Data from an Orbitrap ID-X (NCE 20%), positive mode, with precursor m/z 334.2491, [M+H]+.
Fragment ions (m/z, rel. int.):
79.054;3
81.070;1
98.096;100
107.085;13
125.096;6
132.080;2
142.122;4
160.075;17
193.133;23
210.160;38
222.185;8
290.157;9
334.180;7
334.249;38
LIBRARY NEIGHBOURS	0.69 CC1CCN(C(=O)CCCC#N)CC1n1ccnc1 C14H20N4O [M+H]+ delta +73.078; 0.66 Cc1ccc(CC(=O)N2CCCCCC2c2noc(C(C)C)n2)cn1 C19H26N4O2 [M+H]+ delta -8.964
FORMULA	C19H31N3O2
FRAGMENTS	210.160 C11H20N3O+, 193.133 C11H17N2O+, 160.075 C10H10NO+, 107.085 C8H11+, 98.096 C6H12N+
SMILES	CC(C)c1noc(C2(NC(=O)CCC3CCCC3)CCCCC2)n1
